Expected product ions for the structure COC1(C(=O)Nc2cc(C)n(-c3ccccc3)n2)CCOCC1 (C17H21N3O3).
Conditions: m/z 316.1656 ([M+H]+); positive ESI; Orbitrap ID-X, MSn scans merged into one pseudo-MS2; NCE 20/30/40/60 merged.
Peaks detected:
strong (>30%): 186.1027
medium (5-30%): 95.0491 117.0573 118.0651 130.0651 157.0760 200.0819 226.1341 254.1290 256.1446 284.1398 316.1661
